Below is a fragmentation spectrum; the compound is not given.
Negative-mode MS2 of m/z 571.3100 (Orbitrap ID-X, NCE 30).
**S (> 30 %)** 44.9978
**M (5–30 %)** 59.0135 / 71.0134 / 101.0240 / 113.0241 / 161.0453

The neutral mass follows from [M+HCOO]- as 571.3100 - 44.9982 = 526.3118 Da.
81 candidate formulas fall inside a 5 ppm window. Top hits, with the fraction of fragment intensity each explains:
C26H45F3O7 +0.1 ppm, 100%
C32H46O4S +0.2 ppm, 100%
C24H42N6O7 +0.6 ppm, 100%
C25H38N10O3 -2.0 ppm, 100%
C28H46O9 -4.5 ppm, 100%
Tie-break: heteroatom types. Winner C28H46O9 (-4.5 ppm, RDBE 6); runner-up C26H45F3O7 needs more element kinds.
Consistent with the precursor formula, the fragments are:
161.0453 C6H9O5-, loss of C23H38O6
113.0241 C5H5O3-, loss of C24H42O8; hexuronic-acid or hexose ring fragment
101.0240 C4H5O3-, loss of C25H42O8
71.0134 C3H3O2-, loss of C26H44O9
59.0135 C2H3O2-, loss of C27H44O9; acetate or sugar cross-ring ion
44.9978 CHO2-, loss of C28H46O9
Likely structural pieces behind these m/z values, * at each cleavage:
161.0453 *C1OC(CO)C(O)C(O)C1O
101.0240 *OCC(*)OC(C)=O
71.0134 *C(*)OC(C)=O
59.0135 *OC(C)=O
Compound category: Terpene glycosides
The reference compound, C1(O)C(CO)OC(OCC(OC(C)=O)C2(C)C=C3CCC4C(C)(C)C(O)CCC4(C)C3CC2)C(O)C1O, has the formula C28H46O9.
